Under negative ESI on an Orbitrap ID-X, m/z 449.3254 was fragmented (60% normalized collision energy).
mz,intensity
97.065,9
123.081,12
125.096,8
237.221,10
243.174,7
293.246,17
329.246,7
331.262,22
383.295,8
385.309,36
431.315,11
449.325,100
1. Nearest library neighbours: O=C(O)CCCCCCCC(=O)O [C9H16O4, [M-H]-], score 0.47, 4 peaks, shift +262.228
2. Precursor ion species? [M-H]-
3. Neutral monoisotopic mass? 450.3345
4. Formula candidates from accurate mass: C21H44F2N6S (+2.3 ppm), C23H50N2O2S2 (+2.9 ppm), C25H48F2O2S (-3.6 ppm), C27H46O5 (-4.1 ppm); 17 CHNOPSFCl formulas within 5 ppm
5. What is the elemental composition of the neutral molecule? C27H46O5
6. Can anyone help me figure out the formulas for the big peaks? 431.315 C27H43O4-, 385.309 C26H41O2-, 331.262 C22H35O2-, 293.246 C19H33O2-, 123.081 C8H11O-
7. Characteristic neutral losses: H2O (water) to 431.315
8. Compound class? Steroids and steroid derivatives / Bile acids, alcohols and derivatives
9. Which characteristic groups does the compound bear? carboxylic acid, alcohol, steroid-type tetracycle
10. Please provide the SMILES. OC1CCC2(C)C(C1)C(CC)C(O)C1C2CC(O)C2(C)C(C(C)CC(C)C(=O)O)CCC12
